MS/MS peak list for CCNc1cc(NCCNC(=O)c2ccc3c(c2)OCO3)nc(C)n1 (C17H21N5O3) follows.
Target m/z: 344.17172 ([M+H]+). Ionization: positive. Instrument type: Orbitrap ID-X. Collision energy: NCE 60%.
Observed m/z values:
tall (> 30 %): 149.02310 [C8H5O3+]
medium (5–30 %): 59.06009 [C2H7N2+] 121.02805 [C7H5O2+] 153.11325 [C7H13N4+] 179.12907 [C9H15N4+] 192.06551 [C10H10NO3+]
short (≤ 5 %): 65.03825 [C5H5+] 95.05986 [C5H7N2+] 110.07086 [C5H8N3+]
